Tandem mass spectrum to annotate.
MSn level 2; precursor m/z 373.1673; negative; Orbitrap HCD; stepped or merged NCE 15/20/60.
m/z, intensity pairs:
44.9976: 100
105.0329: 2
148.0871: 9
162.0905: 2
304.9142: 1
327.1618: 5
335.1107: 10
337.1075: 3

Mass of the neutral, [M+HCOO]- basis: 373.1673 - 44.9982 = 328.1691 Da
Exam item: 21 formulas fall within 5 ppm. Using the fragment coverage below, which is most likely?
C21H20N4 +0.9 ppm, 85%
C11H18F2N10 +2.1 ppm, 85%
C18H21FN4O -2.6 ppm, 89%
C13H24N6O2S +2.9 ppm, 85%
Best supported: C18H21FN4O, mass error -2.6 ppm, RDBE 10.
Given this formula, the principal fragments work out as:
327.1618 C18H20FN4O-, loss of formic acid from the adduct (CH2O2)
148.0871 C8H10N3-, loss of C11H12FNO3
Result: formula C18H21FN4O, SMILES c1cnn(C2CC3CCC(C2)N3C(=O)NCc2ccc(F)cc2)c1
